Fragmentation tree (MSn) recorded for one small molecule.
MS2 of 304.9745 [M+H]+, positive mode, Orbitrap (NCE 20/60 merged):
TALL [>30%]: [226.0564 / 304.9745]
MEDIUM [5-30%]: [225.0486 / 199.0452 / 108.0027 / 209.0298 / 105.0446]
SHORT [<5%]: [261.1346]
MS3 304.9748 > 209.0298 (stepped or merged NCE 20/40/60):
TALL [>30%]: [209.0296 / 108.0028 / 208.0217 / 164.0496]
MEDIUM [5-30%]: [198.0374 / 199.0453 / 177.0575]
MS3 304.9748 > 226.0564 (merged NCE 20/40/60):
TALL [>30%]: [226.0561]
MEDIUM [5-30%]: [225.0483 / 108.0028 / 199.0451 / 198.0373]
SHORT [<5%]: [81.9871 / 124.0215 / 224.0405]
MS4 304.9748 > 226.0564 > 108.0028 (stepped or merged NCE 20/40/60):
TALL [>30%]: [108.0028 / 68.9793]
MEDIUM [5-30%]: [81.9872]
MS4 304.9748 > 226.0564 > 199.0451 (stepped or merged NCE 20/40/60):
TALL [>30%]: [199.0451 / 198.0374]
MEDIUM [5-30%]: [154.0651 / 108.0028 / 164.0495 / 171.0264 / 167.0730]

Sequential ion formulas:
C13H10BrN2S+ -(BrH3N)-> C13H7NS+
C13H10BrN2S+ -(Br)-> C13H10N2S+ -(CHN)-> C12H9NS+
- Molecular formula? C13H9BrN2S
- Any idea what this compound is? 4-(6-Bromo-2-benzothiazolyl)benzenamine
- Which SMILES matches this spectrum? Nc1ccc(-c2nc3ccc(Br)cc3s2)cc1
